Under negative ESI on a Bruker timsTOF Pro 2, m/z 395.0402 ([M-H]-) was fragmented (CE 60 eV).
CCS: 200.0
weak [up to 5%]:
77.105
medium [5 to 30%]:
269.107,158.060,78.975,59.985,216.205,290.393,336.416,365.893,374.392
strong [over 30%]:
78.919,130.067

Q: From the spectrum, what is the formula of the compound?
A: C20H17BrN2O2
Q: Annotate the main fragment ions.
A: 269.107 C19H13N2-; 158.060 C10H8NO-; 130.067 C9H8N-; 78.919 Br-
Q: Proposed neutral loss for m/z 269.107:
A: CH3BrO2
Q: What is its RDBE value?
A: 13
Q: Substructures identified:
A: amide, benzene ring, pyridine, aryl bromide
Q: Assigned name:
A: N-[(1R,2S)-2-(2-bromophenyl)cyclopropyl]-2-methyl-1-oxo-1,2-dihydroisoquinoline-4-carboxamide
Q: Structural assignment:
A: c1(C2CC2NC(=O)c2cn(C)c(=O)c3ccccc23)ccccc1Br
